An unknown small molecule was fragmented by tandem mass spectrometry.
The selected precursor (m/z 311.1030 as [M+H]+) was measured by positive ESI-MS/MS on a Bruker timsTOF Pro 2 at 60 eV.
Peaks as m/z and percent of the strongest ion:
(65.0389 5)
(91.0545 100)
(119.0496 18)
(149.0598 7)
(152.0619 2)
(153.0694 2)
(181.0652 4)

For [M+H]+ the neutral molecule weighs 311.1030 - 1.0073 = 310.0957.
formula_candidates=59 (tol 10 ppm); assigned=C17H14N2O4; error=+1.2 ppm; rdbe=12
Breaking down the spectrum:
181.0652 C13H9O+, loss of C4H6N2O3
149.0598 C9H9O2+, loss of C8H6N2O2
119.0496 C8H7O+, loss of C9H8N2O3
91.0545 C7H7+, loss of C10H8N2O4; benzyl/tropylium
65.0389 C5H5+, loss of C12H10N2O4
Substructure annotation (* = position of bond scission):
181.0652 *c1ccccc1COc1ccccc1*
149.0598 *Cc1ccccc1C(=O)OC
119.0496 *Cc1ccccc1C(*)=O
91.0545 *Cc1ccccc1*
Compound: methyl 2-{[2-(1,3,4-oxadiazol-2-yl)phenoxy]methyl}benzoate. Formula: C17H14N2O4. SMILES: COC(=O)c1ccccc1COc1ccccc1-c1nnco1.
